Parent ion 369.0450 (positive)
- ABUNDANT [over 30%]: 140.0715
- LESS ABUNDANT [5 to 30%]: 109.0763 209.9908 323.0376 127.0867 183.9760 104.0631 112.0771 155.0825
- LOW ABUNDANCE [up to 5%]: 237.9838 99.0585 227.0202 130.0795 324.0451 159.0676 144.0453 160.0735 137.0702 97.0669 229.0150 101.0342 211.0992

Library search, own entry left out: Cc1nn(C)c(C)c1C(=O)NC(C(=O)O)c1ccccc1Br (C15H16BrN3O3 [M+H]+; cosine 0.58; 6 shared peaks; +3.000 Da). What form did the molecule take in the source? [M+H]+. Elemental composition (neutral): C15H17BrN2O4. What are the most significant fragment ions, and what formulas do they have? 227.0202 C9H12BrN2+; 209.9908 C9H9BrN+; 183.9760 C7H7BrN+; 155.0825 C7H11N2O2+; 140.0715 C7H10NO2+; 127.0867 C6H11N2O+; 112.0771 C6H10NO+; 109.0763 C6H9N2+. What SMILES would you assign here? O=C(O)CCCC(=O)N1CCNC(=O)C1c1ccc(Br)cc1. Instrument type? Bruker timsTOF Pro 2. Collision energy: 40 eV. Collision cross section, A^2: 178.8.
